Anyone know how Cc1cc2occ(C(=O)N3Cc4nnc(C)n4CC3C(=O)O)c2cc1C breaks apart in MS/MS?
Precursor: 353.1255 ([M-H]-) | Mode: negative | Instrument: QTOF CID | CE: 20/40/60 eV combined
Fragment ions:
INTENSE | 145.0661 214.0877 309.1350
MODERATE | 187.0758
FAINT | 144.0576 196.0767 353.1228
